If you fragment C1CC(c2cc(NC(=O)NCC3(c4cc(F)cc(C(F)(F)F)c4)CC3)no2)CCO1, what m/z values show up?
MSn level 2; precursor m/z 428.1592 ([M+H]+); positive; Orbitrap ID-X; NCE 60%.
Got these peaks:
LARGE (30-100%): m/z 148.0681 169.0971 [C8H13N2O2+] 177.0321 [C8H5F4+] 195.0763 [C9H11N2O3+] 197.0572 [C11H8F3+]
MEDIUM (5-30%): m/z 79.0540 177.0509 [C11H7F2+] 182.0337
